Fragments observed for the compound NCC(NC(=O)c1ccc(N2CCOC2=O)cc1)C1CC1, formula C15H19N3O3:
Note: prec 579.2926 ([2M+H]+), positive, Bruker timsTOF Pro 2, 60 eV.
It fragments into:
large: 190.0498, 273.1221
medium: 189.0683
Collision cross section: 287.7
